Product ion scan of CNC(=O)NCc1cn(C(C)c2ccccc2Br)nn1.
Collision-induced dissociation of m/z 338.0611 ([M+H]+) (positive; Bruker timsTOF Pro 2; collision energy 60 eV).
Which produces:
77.039:22[C6H5+] 78.047:15[C6H6+] 82.041:7[C3H4N3+] 99.067:4[C3H7N4+] 103.055:44[C8H7+] 104.063:100[C8H8+] 156.081:8 182.981:8[C8H8Br+]
CCS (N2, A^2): 168.3
